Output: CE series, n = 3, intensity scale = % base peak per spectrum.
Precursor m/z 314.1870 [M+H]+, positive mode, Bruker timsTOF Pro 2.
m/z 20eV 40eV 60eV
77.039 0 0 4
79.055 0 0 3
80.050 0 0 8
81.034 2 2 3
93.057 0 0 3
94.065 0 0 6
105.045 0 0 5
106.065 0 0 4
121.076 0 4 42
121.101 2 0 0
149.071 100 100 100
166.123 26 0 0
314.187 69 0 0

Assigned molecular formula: C18H23N3O2
What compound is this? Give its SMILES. Cc1ccc(NC(=O)N2CCCCCC2c2ccco2)c(C)n1
